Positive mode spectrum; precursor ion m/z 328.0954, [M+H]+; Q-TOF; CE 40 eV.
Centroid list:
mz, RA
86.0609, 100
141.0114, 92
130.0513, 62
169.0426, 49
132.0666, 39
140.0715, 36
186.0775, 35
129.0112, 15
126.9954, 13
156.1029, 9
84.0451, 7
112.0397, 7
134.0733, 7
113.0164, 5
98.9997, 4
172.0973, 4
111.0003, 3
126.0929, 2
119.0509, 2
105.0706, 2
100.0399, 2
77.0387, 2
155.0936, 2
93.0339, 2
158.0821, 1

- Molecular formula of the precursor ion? C15H19ClNO5+
- what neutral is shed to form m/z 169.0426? C6H9NO4
- Formula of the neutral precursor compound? C15H18ClNO5
- Number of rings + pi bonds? 7
- Please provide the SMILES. N1(C(=O)C(CC)Oc2ccccc2Cl)CCOC(C(=O)O)C1
- Name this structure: 4-[2-(2-chlorophenoxy)butanoyl]morpholine-2-carboxylic acid
